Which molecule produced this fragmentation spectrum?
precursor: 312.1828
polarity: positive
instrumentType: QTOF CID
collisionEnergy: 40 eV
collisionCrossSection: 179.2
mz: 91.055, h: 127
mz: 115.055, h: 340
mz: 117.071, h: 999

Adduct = [M+H]+
Formula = C17H21N5O
Groups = amide; tertiary amine; benzene ring; piperidine
Smiles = NC(=O)c1ncn(C2CCCN(CC=Cc3ccccc3)C2)n1
